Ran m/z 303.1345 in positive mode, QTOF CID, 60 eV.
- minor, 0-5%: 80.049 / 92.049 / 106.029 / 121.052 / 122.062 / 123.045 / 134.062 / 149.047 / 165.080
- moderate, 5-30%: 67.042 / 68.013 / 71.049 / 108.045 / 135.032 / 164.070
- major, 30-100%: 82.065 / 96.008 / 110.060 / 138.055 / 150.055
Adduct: [M+H]+
Formula: C16H18N2O4
Smiles: COc1ccc2c(c1)N(C(=O)c1ncoc1C(C)C)CCO2
